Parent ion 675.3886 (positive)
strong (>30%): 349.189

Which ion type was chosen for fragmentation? [2M+Na]+. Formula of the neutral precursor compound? C20H26N2O2. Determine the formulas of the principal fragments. 349.189 C20H26N2NaO2+. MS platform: Bruker timsTOF Pro 2. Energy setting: stepped 20/40/60 eV. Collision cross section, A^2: 253.4.
